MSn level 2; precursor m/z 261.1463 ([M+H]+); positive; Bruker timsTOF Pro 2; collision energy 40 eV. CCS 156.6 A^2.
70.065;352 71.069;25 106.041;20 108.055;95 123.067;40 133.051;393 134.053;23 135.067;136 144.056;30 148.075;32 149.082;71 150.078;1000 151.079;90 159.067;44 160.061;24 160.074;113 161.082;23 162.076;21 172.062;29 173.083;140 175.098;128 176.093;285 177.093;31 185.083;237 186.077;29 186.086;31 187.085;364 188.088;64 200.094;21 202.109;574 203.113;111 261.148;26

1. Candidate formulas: C12H16N6O (+1.8 ppm), C9H17FN6O2 (-2.6 ppm), C12H24N2S2 (+3.6 ppm), C17H18F2 (+5.3 ppm), C6H18F2N6O3 (-7.0 ppm); 14 CHNOPSFCl formulas within 10 ppm
2. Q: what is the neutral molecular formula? C12H16N6O
3. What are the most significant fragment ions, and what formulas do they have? 202.109 C10H12N5+; 150.078 C6H8N5+; 133.051 C6H5N4+
4. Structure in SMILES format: CC(=O)NC1CC(Nc2ncnc3c2ncn3C)C1
